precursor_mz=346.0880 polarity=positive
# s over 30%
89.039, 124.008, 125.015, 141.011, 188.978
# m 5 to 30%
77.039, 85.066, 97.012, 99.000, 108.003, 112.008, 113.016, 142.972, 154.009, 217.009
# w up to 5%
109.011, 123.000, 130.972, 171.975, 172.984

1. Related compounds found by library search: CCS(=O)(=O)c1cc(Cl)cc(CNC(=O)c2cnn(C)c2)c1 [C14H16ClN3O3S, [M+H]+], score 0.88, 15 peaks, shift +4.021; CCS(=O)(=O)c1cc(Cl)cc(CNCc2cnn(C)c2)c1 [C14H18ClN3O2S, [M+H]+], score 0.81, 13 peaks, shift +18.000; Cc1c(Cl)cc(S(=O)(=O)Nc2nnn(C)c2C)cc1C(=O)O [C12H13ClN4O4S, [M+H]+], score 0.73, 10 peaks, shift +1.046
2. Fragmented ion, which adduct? [M+H]+
3. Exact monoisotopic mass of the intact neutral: 345.0802
4. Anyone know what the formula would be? C15H20ClNO4S
5. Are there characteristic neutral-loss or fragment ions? 125.015 = chlorobenzyl, 77.039 = phenyl
6. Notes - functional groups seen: amide; sulfone; methoxy; benzene ring; aryl chloride
7. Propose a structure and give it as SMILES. CCS(=O)(=O)c1cc(Cl)cc(CNC(=O)C2(OC)CCC2)c1
8. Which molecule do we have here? N-{[3-chloro-5-(ethanesulfonyl)phenyl]methyl}-1-methoxycyclobutane-1-carboxamide
9. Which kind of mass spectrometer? Bruker timsTOF Pro 2
10. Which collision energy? 60 eV
11. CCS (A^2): 184.1
